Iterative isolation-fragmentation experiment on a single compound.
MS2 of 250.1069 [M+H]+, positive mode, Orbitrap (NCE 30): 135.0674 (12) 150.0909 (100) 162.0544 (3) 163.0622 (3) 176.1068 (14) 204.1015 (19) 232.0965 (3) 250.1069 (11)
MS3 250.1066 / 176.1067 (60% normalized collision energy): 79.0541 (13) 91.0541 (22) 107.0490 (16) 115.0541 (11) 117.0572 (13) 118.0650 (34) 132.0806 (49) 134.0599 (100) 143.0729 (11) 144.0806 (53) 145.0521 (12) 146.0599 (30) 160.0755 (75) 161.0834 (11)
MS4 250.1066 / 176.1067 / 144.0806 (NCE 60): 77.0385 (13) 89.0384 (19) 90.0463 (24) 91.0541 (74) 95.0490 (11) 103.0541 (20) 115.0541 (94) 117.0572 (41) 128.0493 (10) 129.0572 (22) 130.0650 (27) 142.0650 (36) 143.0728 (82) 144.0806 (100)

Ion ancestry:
C13H16NO4+, minus C2H2O3 gives C11H14NO+, minus CH4O gives C10H10N+
1. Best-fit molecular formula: C13H15NO4
2. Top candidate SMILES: COc1ccc(C)cc1N1CC(C(=O)O)CC1=O
